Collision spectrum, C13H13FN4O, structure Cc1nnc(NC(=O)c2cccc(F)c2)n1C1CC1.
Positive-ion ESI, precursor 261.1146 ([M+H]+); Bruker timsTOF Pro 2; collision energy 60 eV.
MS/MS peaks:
strong (> 30 %): 95.0295 [C6H4F+]
medium (5–30 %): 74.0156 75.0231 [C6H3+] 123.0246 [C7H4FO+]
